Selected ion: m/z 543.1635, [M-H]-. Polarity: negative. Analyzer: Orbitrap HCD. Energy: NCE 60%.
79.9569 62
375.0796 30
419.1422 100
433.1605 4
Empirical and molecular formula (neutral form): C27H33N2O6S2+
Any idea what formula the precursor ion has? C27H31N2O6S2-
Identify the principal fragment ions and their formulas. 433.1605 C25H25N2O3S-, 79.9569 O3S-
What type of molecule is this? Diphenylmethanes
Give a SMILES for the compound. CCN(CC)c1ccc(C(=C2C=CC(=[N+](CC)CC)C=C2)c2cc(S(=O)(=O)O)ccc2S(=O)(=O)O)cc1
